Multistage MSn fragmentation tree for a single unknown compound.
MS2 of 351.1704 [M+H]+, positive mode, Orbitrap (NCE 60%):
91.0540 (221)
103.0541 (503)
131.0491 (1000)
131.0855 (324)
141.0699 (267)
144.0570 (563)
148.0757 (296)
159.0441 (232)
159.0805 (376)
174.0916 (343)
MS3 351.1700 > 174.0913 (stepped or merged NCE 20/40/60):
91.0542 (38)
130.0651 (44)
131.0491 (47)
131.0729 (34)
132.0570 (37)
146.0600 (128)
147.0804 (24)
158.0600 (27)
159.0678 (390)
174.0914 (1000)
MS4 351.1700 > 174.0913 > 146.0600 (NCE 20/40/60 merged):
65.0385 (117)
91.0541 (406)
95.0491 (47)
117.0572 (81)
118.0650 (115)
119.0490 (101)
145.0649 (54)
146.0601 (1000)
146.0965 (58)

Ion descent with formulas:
C21H23N2O3+ -(C10H11NO2)-> C11H12NO+ -(C2H4)-> C9H8NO+
{"formula": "C21H22N2O3", "smiles": "NC(=O)c1ccccc1CCC(=O)N1Cc2ccc(O)cc2C2(CC2)C1"}
